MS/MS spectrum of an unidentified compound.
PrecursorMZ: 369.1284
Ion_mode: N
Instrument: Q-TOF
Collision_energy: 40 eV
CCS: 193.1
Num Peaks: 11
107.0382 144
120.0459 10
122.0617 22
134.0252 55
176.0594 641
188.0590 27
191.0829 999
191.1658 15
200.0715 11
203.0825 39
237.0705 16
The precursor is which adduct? [M-H]-
Determine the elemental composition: C20H22N2O3S
Can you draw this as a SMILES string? COc1ccc(NC(=O)C2CSCN2C(=O)Cc2cccc(C)c2)cc1
